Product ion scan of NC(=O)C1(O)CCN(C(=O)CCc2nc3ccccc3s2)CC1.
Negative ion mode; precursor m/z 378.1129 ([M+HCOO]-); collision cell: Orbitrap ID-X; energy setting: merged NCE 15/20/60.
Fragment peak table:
41.998/63 (CNO-); 44.998/399; 124.022/167; 134.007/93 (C7H4NS-); 143.082/85 (C6H11N2O2-); 205.044/147 (C10H9N2OS-); 332.107/1000 (C16H18N3O3S-)
